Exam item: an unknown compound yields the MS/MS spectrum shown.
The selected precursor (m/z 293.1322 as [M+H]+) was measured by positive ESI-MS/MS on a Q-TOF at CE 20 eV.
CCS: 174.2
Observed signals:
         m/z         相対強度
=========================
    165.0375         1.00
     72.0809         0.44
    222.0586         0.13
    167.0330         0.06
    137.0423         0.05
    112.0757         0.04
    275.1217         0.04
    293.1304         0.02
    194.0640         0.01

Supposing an [M+H]+ ion, M works out to 293.1322 - 1.0073 = 292.1249 Da.
Only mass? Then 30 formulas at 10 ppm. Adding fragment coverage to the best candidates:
C15H20N2O2S +1.3 ppm, 97%
C10H21ClN6S +4.2 ppm, 92%
C12H18F2N2O4 +5.0 ppm, 38%
C8H17FN8OS +6.6 ppm, 97%
Rather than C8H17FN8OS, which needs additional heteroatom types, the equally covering C15H20N2O2S is selected (+1.3 ppm, RDBE 7).
Proposed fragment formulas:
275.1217 C15H19N2OS+, loss of water (H2O)
222.0586 C11H12NO2S+, loss of pyrrolidine (C4H9N)
165.0375 C9H9OS+, loss of C6H12N2O
137.0423 C8H9S+, loss of C7H12N2O2
112.0757 C6H10NO+, loss of C9H11NOS
72.0809 C4H10N+, loss of C11H11NO2S
Solution: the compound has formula C15H20N2O2S and SMILES C(=O)(NCC(=O)N1CCCC1)c1cc(SC)ccc1C.
